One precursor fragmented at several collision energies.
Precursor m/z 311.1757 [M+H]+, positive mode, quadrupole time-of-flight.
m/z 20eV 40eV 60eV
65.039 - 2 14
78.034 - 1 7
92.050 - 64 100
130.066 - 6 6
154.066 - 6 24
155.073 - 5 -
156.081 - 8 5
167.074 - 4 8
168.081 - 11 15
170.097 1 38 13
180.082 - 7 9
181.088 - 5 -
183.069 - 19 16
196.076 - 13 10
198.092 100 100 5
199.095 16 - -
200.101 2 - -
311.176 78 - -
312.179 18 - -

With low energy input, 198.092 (C13H12NO+) is the prominent product ion; with high energy input, 92.050 (C6H6N+) is.
What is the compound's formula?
C19H22N2O2
Canonical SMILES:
OCC1C2CN(Cc3ccccc3OCc3ccccn3)CC12
